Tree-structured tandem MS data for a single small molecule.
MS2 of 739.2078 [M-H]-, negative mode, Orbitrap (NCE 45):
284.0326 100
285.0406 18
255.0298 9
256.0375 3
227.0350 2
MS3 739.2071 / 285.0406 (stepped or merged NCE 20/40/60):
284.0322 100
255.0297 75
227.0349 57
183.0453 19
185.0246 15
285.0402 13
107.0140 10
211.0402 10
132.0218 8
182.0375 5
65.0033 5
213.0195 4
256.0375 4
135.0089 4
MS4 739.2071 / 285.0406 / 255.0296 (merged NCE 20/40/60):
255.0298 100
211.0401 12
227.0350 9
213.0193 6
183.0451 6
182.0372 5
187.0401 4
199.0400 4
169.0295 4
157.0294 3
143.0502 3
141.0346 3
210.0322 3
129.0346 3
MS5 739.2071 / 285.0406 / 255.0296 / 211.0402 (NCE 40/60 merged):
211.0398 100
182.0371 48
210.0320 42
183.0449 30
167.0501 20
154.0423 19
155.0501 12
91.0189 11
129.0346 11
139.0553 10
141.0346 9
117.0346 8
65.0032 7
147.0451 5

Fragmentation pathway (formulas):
C33H39O19-, minus C18H30O13 gives C15H9O6-, minus CH2O gives C14H7O5-, minus CO2 gives C13H7O3-
- what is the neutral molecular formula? C33H40O19
- Biosynthesis-based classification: Shikimates and Phenylpropanoids > Flavonoids > Flavonols
- Give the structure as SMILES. CC1OC(OCC2OC(Oc3c(-c4ccc(O)cc4)oc4cc(O)cc(O)c4c3=O)C(OC3OC(C)C(O)C(O)C3O)C(O)C2O)C(O)C(O)C1O
- State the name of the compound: Clitorin
- Source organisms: Lysimachia nummularia, Lysimachia fortunei and others
